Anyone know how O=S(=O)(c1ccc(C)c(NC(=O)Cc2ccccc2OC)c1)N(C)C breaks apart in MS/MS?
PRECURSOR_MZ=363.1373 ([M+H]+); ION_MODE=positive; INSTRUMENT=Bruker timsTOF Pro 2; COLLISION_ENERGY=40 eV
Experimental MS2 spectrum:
mz,intensity,formula
91.0546,599,C7H7+
93.0704,126,C7H9+
106.0657,115,C7H8N+
120.0813,334,C8H10N+
121.0653,999,C8H9O+
194.0971,156,C14H12N+
195.1041,170,
196.0766,157,
211.0996,916,
226.1233,387,C15H16NO+
